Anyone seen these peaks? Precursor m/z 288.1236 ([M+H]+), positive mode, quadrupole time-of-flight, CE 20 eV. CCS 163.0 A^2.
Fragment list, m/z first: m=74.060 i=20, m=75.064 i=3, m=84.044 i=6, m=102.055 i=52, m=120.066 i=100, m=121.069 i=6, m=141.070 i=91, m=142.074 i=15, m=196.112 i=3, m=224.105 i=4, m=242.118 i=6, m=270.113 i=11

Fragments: 270.113 C16H16NO3+; 242.118 C15H16NO2+; 196.112 C14H14N+; 141.070 C11H9+; 120.066 C4H10NO3+; 102.055 C4H8NO2+; 84.044 C4H6NO+; 74.060 C3H8NO+
Neutral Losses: H2O (water) to 270.113; CH2O2 (formic acid (or H2O + CO)) to 242.118
Formula: C16H17NO4
Smiles: CC(O)C(NC(=O)Cc1cccc2ccccc12)C(=O)O
